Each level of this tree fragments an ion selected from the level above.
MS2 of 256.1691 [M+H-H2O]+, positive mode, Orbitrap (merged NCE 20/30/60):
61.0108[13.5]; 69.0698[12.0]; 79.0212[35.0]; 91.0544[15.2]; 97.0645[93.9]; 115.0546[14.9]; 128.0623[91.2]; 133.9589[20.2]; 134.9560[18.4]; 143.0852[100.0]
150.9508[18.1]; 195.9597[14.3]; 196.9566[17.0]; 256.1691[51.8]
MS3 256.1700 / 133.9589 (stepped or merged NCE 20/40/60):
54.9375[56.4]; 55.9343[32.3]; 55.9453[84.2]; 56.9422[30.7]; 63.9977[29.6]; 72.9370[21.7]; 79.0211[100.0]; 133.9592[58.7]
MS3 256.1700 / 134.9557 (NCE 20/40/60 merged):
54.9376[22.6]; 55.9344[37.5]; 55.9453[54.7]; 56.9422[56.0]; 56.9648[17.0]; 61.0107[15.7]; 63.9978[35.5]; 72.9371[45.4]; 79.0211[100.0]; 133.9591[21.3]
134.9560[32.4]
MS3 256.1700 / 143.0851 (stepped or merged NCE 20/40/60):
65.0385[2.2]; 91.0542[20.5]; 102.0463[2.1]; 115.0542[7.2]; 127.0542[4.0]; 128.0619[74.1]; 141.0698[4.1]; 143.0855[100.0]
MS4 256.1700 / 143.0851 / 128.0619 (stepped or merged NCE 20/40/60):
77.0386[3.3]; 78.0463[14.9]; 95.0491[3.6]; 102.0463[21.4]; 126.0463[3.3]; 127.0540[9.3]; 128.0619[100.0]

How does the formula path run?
C17H22NO+, minus C6H11NO gives C11H11+, minus CH3 gives C10H8+
Which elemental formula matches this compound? C17H23NO2
Elucidated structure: CC1(C)CC1C(=O)NCC1CCC(c2ccccc2)O1
